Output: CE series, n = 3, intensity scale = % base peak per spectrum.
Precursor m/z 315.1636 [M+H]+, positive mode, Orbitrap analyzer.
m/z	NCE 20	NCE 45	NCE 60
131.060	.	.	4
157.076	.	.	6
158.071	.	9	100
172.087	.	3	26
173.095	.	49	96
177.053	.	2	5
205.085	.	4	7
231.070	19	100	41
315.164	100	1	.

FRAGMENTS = 231.070 C11H11N4S+
FORMULA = C17H22N4S
SMILES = CCCCCCSc1nnc2c(n1)[nH]c1ccc(CC)cc12
